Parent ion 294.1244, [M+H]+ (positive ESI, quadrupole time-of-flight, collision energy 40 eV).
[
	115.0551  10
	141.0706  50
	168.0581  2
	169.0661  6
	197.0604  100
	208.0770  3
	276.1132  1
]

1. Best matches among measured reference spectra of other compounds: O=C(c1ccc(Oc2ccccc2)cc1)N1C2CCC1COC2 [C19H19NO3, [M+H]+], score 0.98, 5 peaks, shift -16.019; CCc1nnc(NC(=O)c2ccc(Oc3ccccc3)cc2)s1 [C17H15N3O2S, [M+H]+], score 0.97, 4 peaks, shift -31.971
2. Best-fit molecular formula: C17H15N3O2
3. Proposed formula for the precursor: C17H16N3O2+
4. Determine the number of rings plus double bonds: 12
5. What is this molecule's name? N-(1-methyl-1H-pyrazol-4-yl)-4-phenoxybenzamide
6. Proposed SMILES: Cn1cc(NC(=O)c2ccc(Oc3ccccc3)cc2)cn1
